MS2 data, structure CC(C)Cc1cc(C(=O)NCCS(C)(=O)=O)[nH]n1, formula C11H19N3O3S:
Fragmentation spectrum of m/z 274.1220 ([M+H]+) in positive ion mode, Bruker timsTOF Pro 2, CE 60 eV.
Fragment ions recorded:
> 108.0323 / 999
> 151.0872 / 882
> 80.0374 / 703
> 109.0403 / 106
> 121.0399 / 106
> 79.0294 / 75
> 150.1028 / 55
> 77.0385 / 45
> 107.0477 / 27
CCS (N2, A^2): 163.6
